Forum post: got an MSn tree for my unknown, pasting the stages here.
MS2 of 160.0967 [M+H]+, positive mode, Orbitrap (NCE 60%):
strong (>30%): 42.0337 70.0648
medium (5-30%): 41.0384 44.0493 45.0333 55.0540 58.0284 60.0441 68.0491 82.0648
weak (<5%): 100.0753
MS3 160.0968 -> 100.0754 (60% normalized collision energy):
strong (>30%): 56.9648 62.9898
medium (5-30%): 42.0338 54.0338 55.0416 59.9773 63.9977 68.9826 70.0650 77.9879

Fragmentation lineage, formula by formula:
C7H14NO3+ -(C2H4O2)-> C5H10NO+
Formula	C7H13NO3
Smiles	COC1(C)CN(CC(=O)O)C1
